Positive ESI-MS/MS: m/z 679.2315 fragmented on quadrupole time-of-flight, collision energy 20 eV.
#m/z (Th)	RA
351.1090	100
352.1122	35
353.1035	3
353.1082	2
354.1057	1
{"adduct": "[2M+Na]+", "formula": "C13H20N4O4S", "rdbe": "6"}
